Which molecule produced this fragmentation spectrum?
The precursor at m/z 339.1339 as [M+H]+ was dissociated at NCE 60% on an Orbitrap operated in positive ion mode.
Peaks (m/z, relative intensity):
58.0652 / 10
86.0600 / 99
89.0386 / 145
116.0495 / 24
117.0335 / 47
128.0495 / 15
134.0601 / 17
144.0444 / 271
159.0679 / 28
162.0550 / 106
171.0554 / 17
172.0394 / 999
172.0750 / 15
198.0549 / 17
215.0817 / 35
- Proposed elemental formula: C19H18N2O4
- Groups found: amide, benzene ring, pyridine, morpholine, furan
- Proposed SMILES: Cc1ccc(C2COCCN2C(=O)c2c[nH]c(=O)c3ccccc23)o1
